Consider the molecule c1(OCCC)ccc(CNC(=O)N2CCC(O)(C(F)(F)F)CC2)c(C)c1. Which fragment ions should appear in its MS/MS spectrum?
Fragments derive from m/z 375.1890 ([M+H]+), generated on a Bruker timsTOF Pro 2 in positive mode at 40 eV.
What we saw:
mass/charge: 105.070; 115.036; 121.066; 132.063; 135.043; 135.081; 152.069; 153.053; 163.112; 196.059
Intensity: 2; 2; 55; 5; 5; 2; 15; 4; 13; 100
ann: C8H9+; C3H6F3O+; -; C6H8F2N+; C6H6F3+; -; C6H9F3N+; C6H8F3O+; -; C7H9F3NO2+
Collision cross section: 192.5
